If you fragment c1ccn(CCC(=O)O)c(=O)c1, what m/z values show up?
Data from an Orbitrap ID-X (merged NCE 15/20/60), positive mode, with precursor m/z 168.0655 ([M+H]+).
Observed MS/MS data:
55.0176 <0.32> [C3H3O+]
73.0282 <0.10> [C3H5O2+]
78.0334 <0.03> [C5H4N+]
96.0441 <1.00> [C5H6NO+]
138.0179 <0.08>
150.0547 <0.57> [C8H8NO2+]
168.0653 <0.31> [C8H10NO3+]
